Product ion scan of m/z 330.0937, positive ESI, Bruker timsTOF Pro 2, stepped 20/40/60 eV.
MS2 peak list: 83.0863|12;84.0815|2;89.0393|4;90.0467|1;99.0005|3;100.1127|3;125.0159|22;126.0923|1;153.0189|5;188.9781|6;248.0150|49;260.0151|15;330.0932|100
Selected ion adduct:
[M+H]+
Neutral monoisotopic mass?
329.0852
What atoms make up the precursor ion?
C15H21ClNO3S+
Major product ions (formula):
260.0151 C10H11ClNO3S+; 248.0150 C9H11ClNO3S+; 125.0159 C7H6Cl+
Which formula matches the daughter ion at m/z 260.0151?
C10H11ClNO3S+
m/z 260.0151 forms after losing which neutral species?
C5H10
List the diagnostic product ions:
125.0159 = chlorobenzyl
Write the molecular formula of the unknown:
C15H20ClNO3S
Degree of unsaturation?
6
Identify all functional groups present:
amide; benzene ring; pyrrolidine; aryl chloride
Putative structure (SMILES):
Cc1ccc(Cl)c(S(=O)(=O)CC(=O)N2CCCC2(C)C)c1
